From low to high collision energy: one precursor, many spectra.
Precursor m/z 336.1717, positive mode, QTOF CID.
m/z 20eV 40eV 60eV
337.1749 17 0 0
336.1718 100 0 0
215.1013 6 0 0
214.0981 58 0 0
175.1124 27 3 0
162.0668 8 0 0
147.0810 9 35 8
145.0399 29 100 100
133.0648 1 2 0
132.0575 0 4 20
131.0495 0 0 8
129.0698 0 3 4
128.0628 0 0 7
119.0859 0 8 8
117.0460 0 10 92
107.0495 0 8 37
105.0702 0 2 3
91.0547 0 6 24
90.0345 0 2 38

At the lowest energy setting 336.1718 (C20H22N3O2+) is the base peak; at the highest, 145.0399 (C8H5N2O+) is.
Adduct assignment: [M+H]+. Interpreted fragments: 214.0981 C12H12N3O+, 175.1124 C12H15O+, 147.0810 C10H11O+, 145.0399 C8H5N2O+, 132.0575 C7H6N3+, 117.0460 C7H5N2+, 107.0495 C7H7O+, 91.0547 C7H7+. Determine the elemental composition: C20H21N3O2. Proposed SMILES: C1CC(c2ccc(OCC)cc2)N(C(=O)c2cn3ccccc3n2)C1. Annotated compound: 2-(4-ethoxyphenyl)-1-{imidazo[1,2-a]pyridine-2-carbonyl}pyrrolidine.
